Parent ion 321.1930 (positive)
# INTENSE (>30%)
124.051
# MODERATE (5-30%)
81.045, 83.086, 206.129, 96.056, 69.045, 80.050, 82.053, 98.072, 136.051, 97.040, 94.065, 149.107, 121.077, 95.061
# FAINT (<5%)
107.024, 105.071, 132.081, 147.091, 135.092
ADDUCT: [M+H]+
FORMULA: C16H24N4O3
SMILES: C(=O)(Nc1cn(C)nc1C1CCCCC1)NC1CC(C(=O)O)C1
INSTRUMENT: Bruker timsTOF Pro 2
COLLISION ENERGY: 60 eV
CCS: 184.1
